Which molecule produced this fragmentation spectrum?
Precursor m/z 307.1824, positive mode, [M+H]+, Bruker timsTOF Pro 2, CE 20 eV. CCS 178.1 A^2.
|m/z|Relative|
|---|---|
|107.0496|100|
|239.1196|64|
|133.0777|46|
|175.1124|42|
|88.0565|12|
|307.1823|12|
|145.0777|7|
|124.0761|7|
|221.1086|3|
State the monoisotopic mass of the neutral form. 306.1744
Which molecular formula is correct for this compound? C17H23FN2O2
Resolved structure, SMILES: O=C(NCc1ccccc1OC1CCCC1)C1CC(F)CN1
